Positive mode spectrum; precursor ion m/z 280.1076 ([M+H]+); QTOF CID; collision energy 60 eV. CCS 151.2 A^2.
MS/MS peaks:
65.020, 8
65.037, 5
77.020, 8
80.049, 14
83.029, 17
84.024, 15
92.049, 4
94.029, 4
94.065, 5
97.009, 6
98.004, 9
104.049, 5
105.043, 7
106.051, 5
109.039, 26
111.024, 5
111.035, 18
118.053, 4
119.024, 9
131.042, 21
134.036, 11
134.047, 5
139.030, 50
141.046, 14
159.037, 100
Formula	C11H13F4N3O
Smiles	Cn1ncc(C(=O)N(CC(F)F)C2CC2)c1C(F)F
